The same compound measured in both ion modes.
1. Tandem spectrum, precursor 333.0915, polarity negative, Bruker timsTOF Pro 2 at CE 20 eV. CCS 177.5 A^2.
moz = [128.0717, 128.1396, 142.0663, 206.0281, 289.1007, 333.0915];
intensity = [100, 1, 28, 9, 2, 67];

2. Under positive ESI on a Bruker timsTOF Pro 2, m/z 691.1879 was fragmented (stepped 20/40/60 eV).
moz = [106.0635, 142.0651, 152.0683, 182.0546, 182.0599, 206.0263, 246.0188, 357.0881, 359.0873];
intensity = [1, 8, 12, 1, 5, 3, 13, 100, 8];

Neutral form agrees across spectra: 334.0988 from 333.0915 as [M-H]-; 334.0993 from 691.1879 as [2M+Na]+.
Q: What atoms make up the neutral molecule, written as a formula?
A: C16H18N2O4S
Q: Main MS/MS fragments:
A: from the [M-H]- precursor, 206.0281 C10H8NO2S-; 142.0663 C10H8N-; 128.0717 C6H10NO2-
Q: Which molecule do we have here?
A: 1-[(quinolin-8-yl)methanesulfonyl]piperidine-2-carboxylic acid
Q: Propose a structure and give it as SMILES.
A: O=C(O)C1CCCCN1S(=O)(=O)Cc1cccc2cccnc12
